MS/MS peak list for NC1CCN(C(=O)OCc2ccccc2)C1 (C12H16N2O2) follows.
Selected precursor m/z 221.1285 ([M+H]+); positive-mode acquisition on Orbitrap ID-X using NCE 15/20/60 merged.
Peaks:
strong (>30%): 91.054 [C7H7+]
medium (5-30%): 65.038 177.139 [C11H17N2+] 221.129 [C12H17N2O2+]
weak (<5%): 85.076 [C4H9N2+] 160.112 [C11H14N+]
